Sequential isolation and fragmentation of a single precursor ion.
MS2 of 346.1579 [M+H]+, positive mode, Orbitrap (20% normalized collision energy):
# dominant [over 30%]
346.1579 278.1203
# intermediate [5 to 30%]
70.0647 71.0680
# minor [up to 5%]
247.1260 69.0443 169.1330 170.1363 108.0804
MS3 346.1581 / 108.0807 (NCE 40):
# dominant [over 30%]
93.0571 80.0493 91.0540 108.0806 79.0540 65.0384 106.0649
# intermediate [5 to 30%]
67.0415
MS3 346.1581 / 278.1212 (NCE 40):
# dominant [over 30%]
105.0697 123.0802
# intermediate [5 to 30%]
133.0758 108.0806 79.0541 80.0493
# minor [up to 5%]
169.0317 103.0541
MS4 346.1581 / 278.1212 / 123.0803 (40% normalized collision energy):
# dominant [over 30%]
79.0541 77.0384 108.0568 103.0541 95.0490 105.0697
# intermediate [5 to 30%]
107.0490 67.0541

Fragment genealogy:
C18H24N3O2S+, minus C11H14N2O2S gives C7H10N+
C18H24N3O2S+, minus C3H4N2 gives C15H20NO2S+
1. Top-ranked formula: C18H23N3O2S
2. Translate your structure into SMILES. Cc1ccc(S(=O)(=O)N2C3CCC2CC(n2ccnc2)C3)c(C)c1
